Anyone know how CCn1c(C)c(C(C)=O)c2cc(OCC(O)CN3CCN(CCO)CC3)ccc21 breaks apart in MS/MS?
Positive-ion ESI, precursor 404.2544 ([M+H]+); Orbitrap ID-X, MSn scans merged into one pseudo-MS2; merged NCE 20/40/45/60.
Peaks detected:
Peak;m/z (Th);rel_int;annotation
1;42.0338;6;C2H4N+
2;45.0335;5;C2H5O+
3;70.0650;16;C4H8N+
4;97.0759;5;C5H9N2+
5;98.0838;9;C5H10N2+
6;100.0756;18;C5H10NO+
7;143.1178;23;C7H15N2O+
8;156.0806;7;C11H10N+
9;169.1335;11;C9H17N2O+
10;170.0599;5;C11H8NO+
11;184.0756;10;C12H10NO+
12;185.0835;11;C12H11NO+
13;186.1277;8;C13H16N+
14;187.1441;56;C9H19N2O2+
15;188.1070;4;C12H14NO+
16;198.0913;6;C13H12NO+
17;213.1150;7;C14H15NO+
18;214.1227;58;C14H16NO+
19;256.1333;6;C16H18NO2+
20;404.2541;100;C22H34N3O4+
